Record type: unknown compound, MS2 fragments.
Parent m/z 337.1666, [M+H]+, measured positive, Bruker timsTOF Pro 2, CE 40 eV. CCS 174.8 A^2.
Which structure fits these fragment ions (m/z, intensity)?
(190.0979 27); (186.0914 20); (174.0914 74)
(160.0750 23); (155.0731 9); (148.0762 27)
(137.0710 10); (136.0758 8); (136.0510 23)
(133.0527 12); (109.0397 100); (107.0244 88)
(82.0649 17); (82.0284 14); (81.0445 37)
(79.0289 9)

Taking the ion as [M+H]+, the neutral mass is 337.1666 - 1.0073 = 336.1593 Da.
44 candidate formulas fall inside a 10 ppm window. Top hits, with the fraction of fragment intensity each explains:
C16H21FN4O3 -1.3 ppm, 100%
C19H20N4O2 +2.1 ppm, 100%
C17H25N2O3P -2.8 ppm, 100%
C9H18F2N10O2 +3.3 ppm, 100%
C18H25ClN2O2 -3.4 ppm, 100%
Peak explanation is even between C19H20N4O2 and C16H21FN4O3. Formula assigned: C19H20N4O2 (+2.1 ppm, RDBE 12).
Sub-formulas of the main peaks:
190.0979 C10H12N3O+, loss of C9H9NO
186.0914 C12H12NO+, loss of C7H9N3O
174.0914 C11H12NO+, loss of C8H9N3O
160.0750 C10H10NO+, loss of C9H11N3O
148.0762 C9H10NO+, loss of C10H11N3O
136.0510 C6H6N3O+, loss of C13H15NO
109.0397 C5H5N2O+, loss of C14H16N2O
107.0244 C5H3N2O+, loss of C14H18N2O
81.0445 C4H5N2+, loss of C15H16N2O2
ID: COc1ccc2[nH]cc(C3CCN(C(=O)c4ccnnc4)CC3)c2c1  FORMULA: C19H20N4O2
